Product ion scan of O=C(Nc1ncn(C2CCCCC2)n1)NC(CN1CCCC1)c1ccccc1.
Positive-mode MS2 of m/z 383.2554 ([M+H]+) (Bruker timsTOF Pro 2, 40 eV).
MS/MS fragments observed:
85.051, 2 / 105.070, 4 / 111.031, 39 / 120.081, 30 / 174.128, 100 / 191.155, 2 / 193.109, 11 / 217.134, 2 / 230.104, 4 / 312.182, 10
CCS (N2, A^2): 201.7
